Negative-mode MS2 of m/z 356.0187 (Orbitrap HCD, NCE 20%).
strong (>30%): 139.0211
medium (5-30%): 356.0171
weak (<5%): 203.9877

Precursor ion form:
[M-H]-
Calc. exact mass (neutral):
357.0260
Give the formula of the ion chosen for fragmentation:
C15H15ClNO3S2-
What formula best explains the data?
C15H16ClNO3S2
Rings/DBs:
8
Groups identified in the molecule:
ketone, sulfonamide, benzene ring, thiophene, aryl chloride
Candidate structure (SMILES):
CC(=O)c1ccc(CCNS(=O)(=O)c2cccc(Cl)c2C)s1
